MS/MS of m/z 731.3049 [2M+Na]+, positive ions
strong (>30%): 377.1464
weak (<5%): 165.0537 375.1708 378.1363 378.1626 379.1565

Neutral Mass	354.1580
Formula	C20H22N2O4
Precursor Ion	C40H44N4NaO8+
Smiles	COc1cc(OC)cc(C(=O)NC2CCCN(c3ccccc3)C2=O)c1
Instrument	Bruker timsTOF Pro 2
Collision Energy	60 eV
Ccs	266.6
